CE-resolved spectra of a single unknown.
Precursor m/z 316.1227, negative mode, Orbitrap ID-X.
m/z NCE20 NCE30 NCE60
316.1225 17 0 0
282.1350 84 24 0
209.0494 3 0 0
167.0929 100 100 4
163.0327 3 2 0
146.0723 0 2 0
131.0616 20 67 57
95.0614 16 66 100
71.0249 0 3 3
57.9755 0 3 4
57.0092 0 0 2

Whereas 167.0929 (C7H11N4O-) is the most intense fragment under gentle conditions, 95.0614 (C5H7N2-) prevails under harsh ones.
adduct: [M-H]-
formula: C15H19N5OS
smiles: n1c(C)cc(C)n1CC(=O)NNC(=S)Nc1cccc(C)c1
